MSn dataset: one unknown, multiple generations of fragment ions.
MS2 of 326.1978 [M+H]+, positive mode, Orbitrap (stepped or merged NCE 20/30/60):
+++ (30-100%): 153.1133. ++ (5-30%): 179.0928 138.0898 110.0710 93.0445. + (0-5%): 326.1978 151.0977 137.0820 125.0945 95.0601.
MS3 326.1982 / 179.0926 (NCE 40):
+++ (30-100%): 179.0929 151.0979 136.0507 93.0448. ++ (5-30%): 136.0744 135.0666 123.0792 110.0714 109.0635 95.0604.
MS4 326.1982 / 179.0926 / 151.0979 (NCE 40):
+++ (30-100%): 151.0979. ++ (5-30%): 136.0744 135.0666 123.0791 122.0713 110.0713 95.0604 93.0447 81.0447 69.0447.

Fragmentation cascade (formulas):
C18H24N5O+, minus C10H13N gives C8H11N4O+, minus CO gives C7H11N4+
Anyone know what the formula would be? C18H23N5O
Which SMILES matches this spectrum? n1nc(C)cc(NC(=O)NC2Cc3ccccc3C2C)c1N(C)C
